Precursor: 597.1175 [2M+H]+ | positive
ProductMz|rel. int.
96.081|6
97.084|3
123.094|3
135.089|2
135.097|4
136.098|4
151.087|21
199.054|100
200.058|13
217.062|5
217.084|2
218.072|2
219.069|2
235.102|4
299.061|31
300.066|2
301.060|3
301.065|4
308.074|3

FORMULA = C11H14N4O2S2
PRECURSOR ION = C22H29N8O4S4+
GROUPS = sulfonamide; imidazole; thiazole
SMILES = CC1CCCc2nc(S(=O)(=O)Nc3nccs3)cn21
INSTRUMENT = Bruker timsTOF Pro 2
COLLISION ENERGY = 60 eV
CCS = 228.5
